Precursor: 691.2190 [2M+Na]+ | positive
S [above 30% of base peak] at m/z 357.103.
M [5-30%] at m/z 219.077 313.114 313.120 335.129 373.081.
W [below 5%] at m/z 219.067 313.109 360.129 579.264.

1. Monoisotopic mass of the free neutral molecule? 334.1140
2. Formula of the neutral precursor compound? C14H17F3N2O4
3. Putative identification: 1-{[2-oxo-1-(2,2,2-trifluoroethyl)piperidin-3-yl]carbamoyl}cyclopent-3-ene-1-carboxylic acid
4. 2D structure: O=C1C(NC(=O)C2(C(=O)O)CC=CC2)CCCN1CC(F)(F)F
5. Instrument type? Bruker timsTOF Pro 2
6. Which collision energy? stepped 20/40/60 eV
7. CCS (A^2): 237.0
